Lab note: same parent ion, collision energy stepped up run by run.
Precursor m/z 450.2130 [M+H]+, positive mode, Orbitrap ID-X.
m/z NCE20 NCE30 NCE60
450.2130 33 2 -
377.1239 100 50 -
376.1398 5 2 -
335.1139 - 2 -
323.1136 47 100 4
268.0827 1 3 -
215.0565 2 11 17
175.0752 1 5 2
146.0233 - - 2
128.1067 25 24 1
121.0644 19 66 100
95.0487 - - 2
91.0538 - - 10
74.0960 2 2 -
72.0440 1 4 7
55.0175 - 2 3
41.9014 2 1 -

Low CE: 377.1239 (C20H17N4O4+) most intense. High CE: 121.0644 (C8H9O+) most intense.
FRAGMENTS	377.1239 C20H17N4O4+, 323.1136 C17H15N4O3+, 215.0565 C10H7N4O2+, 128.1067 C7H14NO+, 121.0644 C8H9O+
FORMULA	C24H27N5O4
SMILES	CCC(C)NC(=O)CCn1c(=O)c2ccccc2n2c(=O)n(Cc3cccc(OC)c3)nc12
